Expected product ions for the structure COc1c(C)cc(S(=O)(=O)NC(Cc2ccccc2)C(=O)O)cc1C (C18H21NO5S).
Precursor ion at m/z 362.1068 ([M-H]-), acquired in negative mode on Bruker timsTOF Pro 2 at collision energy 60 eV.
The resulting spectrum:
No.  Product m/z  RelativeIntensity  ion
1  63.9616  4  O2S-
2  120.0587  100  C8H8O-
3  135.0690  32  C8H9NO-
4  135.0824  8  C9H11O-
5  136.0528  69
6  184.0191  12
7  199.0309  7  C8H9NO3S-
8  199.0444  4  C9H11O3S-
